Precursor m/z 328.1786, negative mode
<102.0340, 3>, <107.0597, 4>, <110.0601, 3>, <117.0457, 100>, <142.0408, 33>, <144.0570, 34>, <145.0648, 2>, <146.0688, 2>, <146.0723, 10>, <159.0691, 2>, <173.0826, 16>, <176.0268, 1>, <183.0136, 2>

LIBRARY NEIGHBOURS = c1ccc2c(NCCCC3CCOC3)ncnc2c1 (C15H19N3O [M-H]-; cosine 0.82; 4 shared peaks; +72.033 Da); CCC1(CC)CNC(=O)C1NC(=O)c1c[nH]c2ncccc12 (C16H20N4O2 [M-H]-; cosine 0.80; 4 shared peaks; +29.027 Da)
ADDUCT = [M-H]-
FORMULA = C17H23N5O2
PRECURSOR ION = C17H22N5O2-
FRAGMENTS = 173.0826 C9H9N4-; 146.0723 C8H8N3-; 144.0570 C8H6N3-; 142.0408 C8H4N3-; 107.0597 C6H7N2-
SMILES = CNC(=O)C1CCN(c2nc(NCCO)c3ccccc3n2)CC1
INSTRUMENT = Bruker timsTOF Pro 2
COLLISION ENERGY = 60 eV
CCS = 184.4
